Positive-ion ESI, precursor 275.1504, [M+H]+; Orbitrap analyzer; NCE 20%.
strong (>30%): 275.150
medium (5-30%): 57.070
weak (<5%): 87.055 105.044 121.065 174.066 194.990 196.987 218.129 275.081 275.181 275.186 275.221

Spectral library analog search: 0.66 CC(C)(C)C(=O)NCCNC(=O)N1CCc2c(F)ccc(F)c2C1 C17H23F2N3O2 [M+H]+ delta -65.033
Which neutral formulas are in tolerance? C14H18N4O2 (+0.5 ppm), C11H22ClF3N2 (+2.8 ppm), C9H21F3N4S (-2.8 ppm), C9H19ClN8 (+3.7 ppm); 7 CHNOPSFCl formulas within 5 ppm
Write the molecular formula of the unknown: C14H18N4O2
What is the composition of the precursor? C14H19N4O2+
Which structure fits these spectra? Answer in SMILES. CC(NC(=O)C(C)(C)C)c1nc(-c2ccncc2)no1
